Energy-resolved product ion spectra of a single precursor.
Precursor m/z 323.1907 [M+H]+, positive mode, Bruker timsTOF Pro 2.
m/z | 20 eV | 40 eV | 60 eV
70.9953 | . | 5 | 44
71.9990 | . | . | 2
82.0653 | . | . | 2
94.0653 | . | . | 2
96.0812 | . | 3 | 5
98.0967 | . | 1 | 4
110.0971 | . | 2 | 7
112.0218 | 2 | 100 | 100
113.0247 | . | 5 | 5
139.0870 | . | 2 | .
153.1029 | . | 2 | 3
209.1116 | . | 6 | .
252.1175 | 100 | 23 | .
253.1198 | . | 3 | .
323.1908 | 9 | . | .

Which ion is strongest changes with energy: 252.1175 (C12H18N3OS+) at the low end, 112.0218 (C5H6NS+) at the high end.
Question: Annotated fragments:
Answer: 252.1175 C12H18N3OS+; 112.0218 C5H6NS+
Question: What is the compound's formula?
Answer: C16H26N4OS
Question: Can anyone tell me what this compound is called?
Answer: 1-({1-[(2-methyl-1,3-thiazol-4-yl)methyl]piperidin-4-yl}methyl)-3-(2-methylprop-2-en-1-yl)urea
Question: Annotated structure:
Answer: C=C(C)CNC(=O)NCC1CCN(Cc2csc(C)n2)CC1
